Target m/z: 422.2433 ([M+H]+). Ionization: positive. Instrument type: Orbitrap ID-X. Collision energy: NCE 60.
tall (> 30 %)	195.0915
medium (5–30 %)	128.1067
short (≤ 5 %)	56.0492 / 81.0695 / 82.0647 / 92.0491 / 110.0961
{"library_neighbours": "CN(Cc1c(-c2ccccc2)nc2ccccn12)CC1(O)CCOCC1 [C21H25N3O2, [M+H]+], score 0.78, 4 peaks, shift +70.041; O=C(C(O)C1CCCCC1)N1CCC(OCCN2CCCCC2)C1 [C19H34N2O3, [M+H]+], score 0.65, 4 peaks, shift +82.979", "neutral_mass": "421.2365", "formula": "C25H31N3O3", "fragments": "195.0915 C13H11N2+, 128.1067 C7H14NO+, 110.0961 C7H12N+", "smiles": "CC(C)(C)OC(=O)N1CCC(C(CO)n2c(-c3ccccc3)nc3ccccc32)CC1"}
